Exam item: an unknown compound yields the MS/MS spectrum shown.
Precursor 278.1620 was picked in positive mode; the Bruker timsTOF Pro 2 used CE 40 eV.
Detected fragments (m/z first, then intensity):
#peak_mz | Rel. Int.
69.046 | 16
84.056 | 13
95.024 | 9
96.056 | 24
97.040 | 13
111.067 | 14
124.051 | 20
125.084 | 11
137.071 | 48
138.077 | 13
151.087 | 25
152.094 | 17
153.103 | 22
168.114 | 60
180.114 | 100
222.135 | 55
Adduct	[M+H]+
Formula	C13H19N5O2
Smiles	CCc1nc(Cn2cc(NC(=O)C(C)(C)C)cn2)no1
